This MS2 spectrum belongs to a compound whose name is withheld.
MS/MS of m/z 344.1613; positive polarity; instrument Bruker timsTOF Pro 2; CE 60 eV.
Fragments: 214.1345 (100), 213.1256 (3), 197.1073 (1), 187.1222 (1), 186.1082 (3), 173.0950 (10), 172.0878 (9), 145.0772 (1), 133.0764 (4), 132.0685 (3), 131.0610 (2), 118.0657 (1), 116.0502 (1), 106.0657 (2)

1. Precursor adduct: [M+H]+
2. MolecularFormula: C18H21N3O4
3. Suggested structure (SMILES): COC(C)(C(=O)O)C(=O)Nc1cccc(-c2cn3c(n2)CCCC3)c1
